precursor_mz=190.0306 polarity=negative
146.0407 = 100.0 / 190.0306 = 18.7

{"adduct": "[M-H]-", "formula": "C10H6FNO2", "fragments": "146.0407 C9H5FN-", "smiles": "O=C(O)c1cnc2ccc(F)cc2c1", "instrument": "Orbitrap ID-X", "collision_energy": "NCE 15/20/60 merged"}
